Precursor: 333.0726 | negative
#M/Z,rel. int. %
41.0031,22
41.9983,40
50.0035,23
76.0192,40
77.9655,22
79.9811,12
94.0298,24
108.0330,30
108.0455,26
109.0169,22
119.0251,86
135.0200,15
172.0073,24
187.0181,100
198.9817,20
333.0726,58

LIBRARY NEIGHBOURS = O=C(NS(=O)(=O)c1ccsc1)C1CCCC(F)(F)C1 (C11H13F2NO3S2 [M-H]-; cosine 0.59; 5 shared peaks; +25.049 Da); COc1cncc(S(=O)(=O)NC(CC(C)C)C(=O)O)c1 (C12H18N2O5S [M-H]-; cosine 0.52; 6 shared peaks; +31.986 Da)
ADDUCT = [M-H]-
FORMULA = C13H16F2N2O4S
DIAGNOSTIC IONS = 41.9983 = cyanate
RDBE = 6
SMILES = COc1ccc(S(=O)(=O)NC(=O)C2CCC(F)(F)CC2)cn1
INSTRUMENT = Orbitrap ID-X, MSn scans merged into one pseudo-MS2
COLLISION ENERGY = merged NCE 20/40/60
